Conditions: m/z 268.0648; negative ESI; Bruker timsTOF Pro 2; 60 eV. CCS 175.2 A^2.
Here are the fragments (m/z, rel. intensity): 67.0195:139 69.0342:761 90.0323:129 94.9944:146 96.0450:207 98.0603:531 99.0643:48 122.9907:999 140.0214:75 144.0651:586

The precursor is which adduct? [M-H]-. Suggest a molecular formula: C12H15NO4S. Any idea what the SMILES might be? O=C(Cc1ccsc1)N1CCC(O)(C(=O)O)CC1.
